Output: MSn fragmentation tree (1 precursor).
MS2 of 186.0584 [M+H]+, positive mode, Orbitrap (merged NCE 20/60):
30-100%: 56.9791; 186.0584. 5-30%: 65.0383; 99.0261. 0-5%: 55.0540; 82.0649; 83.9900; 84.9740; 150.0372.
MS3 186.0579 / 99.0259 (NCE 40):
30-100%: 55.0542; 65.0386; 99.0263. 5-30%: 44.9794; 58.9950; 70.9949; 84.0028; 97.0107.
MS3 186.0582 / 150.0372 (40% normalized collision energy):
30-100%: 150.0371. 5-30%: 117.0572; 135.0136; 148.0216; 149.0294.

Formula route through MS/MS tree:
C8H12NO2S+, minus H4O2 gives C8H8NS+
Question: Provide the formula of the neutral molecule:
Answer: C8H11NO2S
Question: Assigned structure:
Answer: s1cc(C(=O)O)nc1CC(C)C
